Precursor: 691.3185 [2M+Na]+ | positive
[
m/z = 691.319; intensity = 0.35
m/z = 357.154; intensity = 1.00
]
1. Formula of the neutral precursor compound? C16H22N4O4
2. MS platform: Bruker timsTOF Pro 2
3. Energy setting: 20 eV
4. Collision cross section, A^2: 284.7
